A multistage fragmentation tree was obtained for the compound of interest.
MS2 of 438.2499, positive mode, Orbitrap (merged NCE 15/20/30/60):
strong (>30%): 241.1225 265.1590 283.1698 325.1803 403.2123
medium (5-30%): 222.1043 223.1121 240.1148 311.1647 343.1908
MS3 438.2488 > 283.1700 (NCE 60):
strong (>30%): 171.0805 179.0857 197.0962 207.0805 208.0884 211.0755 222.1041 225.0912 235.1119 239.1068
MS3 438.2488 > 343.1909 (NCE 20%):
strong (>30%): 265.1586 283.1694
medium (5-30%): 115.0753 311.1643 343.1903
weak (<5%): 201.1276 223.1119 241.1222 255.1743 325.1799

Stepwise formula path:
C23H36NO7+ -(C4H13NO5)-> C19H23O2+
C23H36NO7+ -(C2H9NO3)-> C21H27O4+
Ion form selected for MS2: [M+NH4]+
Formula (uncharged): C23H32O7
Ontology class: Lipids and lipid-like molecules > Prenol lipids > Diterpenoids
Write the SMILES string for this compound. C(C)(C)c1cc(O)c2c(c1)C(O)C(OC(C)=O)C1C(C)(C(=O)OC)CCC(O)C21C
